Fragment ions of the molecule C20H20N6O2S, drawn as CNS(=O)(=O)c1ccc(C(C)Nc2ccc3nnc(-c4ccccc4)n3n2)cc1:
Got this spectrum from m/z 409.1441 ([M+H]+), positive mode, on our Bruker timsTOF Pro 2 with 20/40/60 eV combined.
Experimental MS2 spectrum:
104.0532:3 119.0718:4 134.0972:10 184.0775:2 197.0827:4 211.0864:8 212.0940:58 314.1401:5 315.1464:4 409.1451:100
CCS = 193.2
